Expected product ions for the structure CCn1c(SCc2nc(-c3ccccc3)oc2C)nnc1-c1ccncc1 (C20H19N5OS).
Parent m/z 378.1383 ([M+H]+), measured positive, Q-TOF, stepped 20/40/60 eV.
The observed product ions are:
77.0390  22, 104.0504  442, 118.0535  22, 172.0771  999, 179.0395  192, 207.0705  156, 378.1386  103
Collision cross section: 194.2
